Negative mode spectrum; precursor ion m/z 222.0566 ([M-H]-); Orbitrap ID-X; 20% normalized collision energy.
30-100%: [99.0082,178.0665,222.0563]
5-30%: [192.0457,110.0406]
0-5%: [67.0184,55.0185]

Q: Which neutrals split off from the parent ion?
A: CH2O (formaldehyde) to 192.0457, CO2 (carbon dioxide) to 178.0665
Q: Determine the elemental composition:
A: C11H10FNO3
Q: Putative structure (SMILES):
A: O=C(O)C1CC(=O)N(c2cccc(F)c2)C1
Q: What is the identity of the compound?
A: 1-(3-fluorophenyl)-5-oxopyrrolidine-3-carboxylic acid
